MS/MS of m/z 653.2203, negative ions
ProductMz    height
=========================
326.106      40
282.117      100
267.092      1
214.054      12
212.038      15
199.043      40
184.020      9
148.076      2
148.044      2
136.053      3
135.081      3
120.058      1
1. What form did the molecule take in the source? [2M-H]-
2. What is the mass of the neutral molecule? 327.1140
3. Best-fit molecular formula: C15H21NO5S
4. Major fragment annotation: 326.106 C15H20NO5S-; 282.117 C14H20NO3S-; 214.054 C9H12NO3S-; 212.038 C9H10NO3S-; 199.043 C9H11O3S-
5. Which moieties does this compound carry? carboxylic acid, methoxy, sulfonamide, benzene ring, piperidine
6. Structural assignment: COc1cc(C)c(S(=O)(=O)N2CCC(C(=O)O)CC2)cc1C
7. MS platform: Bruker timsTOF Pro 2
8. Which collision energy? 60 eV
9. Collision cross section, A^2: 237.2
